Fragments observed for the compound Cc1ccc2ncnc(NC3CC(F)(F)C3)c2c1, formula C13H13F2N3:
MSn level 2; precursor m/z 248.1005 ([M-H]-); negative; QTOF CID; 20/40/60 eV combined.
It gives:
131.062:8[C8H7N2-] 158.073:5[C9H8N3-] 181.078:8[C12H9N2-] 182.074:3[C11H8N3-] 207.080:2 208.088:100[C13H10N3-] 228.094:25[C13H11FN3-]
Ion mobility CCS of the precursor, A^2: 155.3
